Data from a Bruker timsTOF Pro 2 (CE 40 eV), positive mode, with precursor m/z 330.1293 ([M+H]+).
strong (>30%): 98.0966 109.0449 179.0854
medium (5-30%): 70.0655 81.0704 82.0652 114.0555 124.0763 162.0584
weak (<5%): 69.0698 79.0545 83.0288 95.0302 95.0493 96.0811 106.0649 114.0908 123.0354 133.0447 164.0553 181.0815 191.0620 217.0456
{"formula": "C14H20FN3O3S", "smiles": "NS(=O)(=O)CC1CCN(C(=O)NCc2cccc(F)c2)CC1", "name": "N-[(3-fluorophenyl)methyl]-4-(sulfamoylmethyl)piperidine-1-carboxamide"}
